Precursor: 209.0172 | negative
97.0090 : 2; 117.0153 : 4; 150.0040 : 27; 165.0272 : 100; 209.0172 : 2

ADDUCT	[M-H]-
FORMULA	C6H5F3N2O3
FRAGMENTS	165.0272 C5H4F3N2O-, 150.0040 C4HF3N2O-
SMILES	O=C(O)CN1N=C(C(F)(F)F)CC1=O
INSTRUMENT	Orbitrap ID-X
COLLISION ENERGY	30% (normalized)
